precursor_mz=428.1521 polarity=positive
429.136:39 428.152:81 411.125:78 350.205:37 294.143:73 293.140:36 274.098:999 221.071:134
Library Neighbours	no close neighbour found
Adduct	[M+H]+
Formula	C24H18FN5O2
Smiles	N#CCCn1cc(C(=O)Nc2ccc(F)c(C(N)=O)c2)c(-c2cccc3ccccc23)n1
Instrument	Orbitrap ID-X
Collision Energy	NCE 20
